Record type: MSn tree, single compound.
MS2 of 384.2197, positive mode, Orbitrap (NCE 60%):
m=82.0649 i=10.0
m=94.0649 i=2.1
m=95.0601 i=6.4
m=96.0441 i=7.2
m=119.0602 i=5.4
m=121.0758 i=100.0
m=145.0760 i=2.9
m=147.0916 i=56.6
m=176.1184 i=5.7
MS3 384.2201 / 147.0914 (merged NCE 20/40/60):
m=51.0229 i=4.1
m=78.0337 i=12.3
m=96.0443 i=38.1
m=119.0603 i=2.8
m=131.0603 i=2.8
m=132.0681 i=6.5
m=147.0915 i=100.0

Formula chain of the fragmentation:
C21H27FN5O+, minus C12H16FN3O gives C9H11N2+
Q: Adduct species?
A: [M+H]+
Q: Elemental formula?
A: C21H26FN5O
Q: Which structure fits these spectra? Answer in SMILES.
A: CN1CCCN(C(=O)CN2CCN(c3ccccn3)CC2)c2ccc(F)cc21
